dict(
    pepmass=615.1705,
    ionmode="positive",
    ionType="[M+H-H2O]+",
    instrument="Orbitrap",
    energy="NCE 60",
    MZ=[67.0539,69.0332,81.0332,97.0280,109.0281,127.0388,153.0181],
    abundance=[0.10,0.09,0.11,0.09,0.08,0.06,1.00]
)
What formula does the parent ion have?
C30H31O14+
Looking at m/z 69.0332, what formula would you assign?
C4H5O+
Identify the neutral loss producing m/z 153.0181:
C23H26O10
Formula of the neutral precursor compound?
C30H32O15
Compound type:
Lipids and lipid-like molecules > Prenol lipids
Substructures:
ester, phenol, alcohol, glycoside, benzene ring
Propose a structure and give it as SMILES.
CC12CC3(O)OC(O1)C1(COC(=O)c4ccccc4)C3CC21OC1OC(COC(=O)c2cc(O)c(O)c(O)c2)C(O)C(O)C1O
Library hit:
galloylpaeoniflorin
